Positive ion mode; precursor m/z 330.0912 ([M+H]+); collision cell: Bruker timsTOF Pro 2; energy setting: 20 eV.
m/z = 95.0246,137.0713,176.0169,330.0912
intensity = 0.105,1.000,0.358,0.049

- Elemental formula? C16H15N3O3S
- Predicted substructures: carboxylic acid; amide; benzene ring; thiophene; pyrazole
- Connectivity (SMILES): CC(C)n1ccc(C(=O)Nc2ccc3sc(C(=O)O)cc3c2)n1
